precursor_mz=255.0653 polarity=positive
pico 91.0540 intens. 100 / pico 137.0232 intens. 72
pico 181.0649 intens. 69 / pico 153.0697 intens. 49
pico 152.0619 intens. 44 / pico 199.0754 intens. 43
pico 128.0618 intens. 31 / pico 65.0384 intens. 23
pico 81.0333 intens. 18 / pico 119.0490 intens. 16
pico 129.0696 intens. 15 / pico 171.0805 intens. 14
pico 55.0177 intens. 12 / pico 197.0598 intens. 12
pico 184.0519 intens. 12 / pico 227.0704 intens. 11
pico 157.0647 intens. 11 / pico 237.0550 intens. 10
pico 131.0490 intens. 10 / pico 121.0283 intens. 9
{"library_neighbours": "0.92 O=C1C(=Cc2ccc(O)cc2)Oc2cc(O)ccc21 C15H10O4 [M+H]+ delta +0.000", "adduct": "[M+H]+", "formula": "C15H10O4", "fragments": "227.0704 C14H11O3+, 119.0490 C8H7O+, 65.0384 C5H5+", "class": "Isoflav-2-enes", "smiles": "O=c1c(-c2ccc(O)cc2)coc2cc(O)ccc12", "name": "daidzein", "main_family": "Fabaceae", "instrument": "Orbitrap ID-X", "collision_energy": "NCE 60"}
